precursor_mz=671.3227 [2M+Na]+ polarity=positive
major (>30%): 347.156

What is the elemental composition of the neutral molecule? C14H23F3N2O3
Rings/DBs: 3
MS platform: Bruker timsTOF Pro 2
Energy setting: 40 eV
CCS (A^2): 243.0
